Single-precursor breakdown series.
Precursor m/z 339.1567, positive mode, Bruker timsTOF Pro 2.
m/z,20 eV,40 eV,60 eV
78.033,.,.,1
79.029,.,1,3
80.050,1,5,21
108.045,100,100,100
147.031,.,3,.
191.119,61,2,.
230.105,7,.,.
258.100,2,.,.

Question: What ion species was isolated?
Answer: [M+H]+
Question: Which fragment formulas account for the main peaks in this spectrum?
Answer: 191.119 C11H15N2O+, 108.045 C6H6NO+, 80.050 C5H6N+
Question: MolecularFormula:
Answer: C17H18N6O2
Question: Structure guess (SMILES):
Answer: Cn1cccc1C(=O)N1CCCCC1c1nc(-c2ncccn2)no1
